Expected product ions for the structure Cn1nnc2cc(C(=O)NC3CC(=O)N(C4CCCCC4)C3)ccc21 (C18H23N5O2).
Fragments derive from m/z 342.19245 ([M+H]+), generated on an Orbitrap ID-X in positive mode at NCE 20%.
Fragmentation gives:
# big peaks, 30-100%
166.12262
# mid-size peaks, 5-30%
160.05045; 177.07712; 342.19199
# small peaks, 0-5%
84.04432; 260.11401
